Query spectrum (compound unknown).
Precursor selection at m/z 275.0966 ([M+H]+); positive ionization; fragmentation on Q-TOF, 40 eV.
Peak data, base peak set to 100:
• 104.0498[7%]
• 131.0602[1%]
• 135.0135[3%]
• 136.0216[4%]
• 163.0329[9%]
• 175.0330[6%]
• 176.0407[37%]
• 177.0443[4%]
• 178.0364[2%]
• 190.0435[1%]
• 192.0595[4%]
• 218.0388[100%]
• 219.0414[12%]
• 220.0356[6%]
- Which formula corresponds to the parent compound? C13H14N4OS
- In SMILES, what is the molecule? O=C(NCc1nc(-c2ccncc2)cs1)NC1CC1
